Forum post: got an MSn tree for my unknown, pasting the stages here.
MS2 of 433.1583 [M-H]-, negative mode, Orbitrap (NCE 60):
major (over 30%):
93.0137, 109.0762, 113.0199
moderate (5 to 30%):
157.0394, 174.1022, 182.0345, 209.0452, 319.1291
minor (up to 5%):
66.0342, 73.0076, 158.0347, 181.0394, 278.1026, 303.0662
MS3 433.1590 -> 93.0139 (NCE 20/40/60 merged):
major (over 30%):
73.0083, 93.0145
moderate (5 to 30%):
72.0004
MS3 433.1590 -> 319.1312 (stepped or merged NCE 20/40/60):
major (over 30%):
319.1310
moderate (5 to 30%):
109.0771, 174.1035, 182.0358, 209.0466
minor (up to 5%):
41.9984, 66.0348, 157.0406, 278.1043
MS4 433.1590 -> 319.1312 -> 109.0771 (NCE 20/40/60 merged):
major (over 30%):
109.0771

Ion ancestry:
C23H19F2N6O- -(C17H17FN6O)-> C6H2F-
C23H19F2N6O- -(C6H4F2)-> C17H15N6O- -(C11H6N4O)-> C6H9N2-
Formula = C23H20F2N6O
Smiles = Cc1nn(-c2ccc(Nc3ccc(NC(=O)c4c(F)cccc4F)cc3)nn2)c(C)c1C
